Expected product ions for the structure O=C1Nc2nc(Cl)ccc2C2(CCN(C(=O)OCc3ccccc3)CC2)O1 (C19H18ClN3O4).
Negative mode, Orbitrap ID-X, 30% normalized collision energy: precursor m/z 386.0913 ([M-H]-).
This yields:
  x = 41.9979 relInt = 11 assignment = CNO-
  x = 117.0084 relInt = 6 assignment = C6HN2O-
  x = 143.0602 relInt = 14 assignment = C9H7N2-
  x = 152.9848 relInt = 100 assignment = C6H2ClN2O-
  x = 191.0365 relInt = 3
  x = 386.0890 relInt = 24 assignment = C19H17ClN3O4-
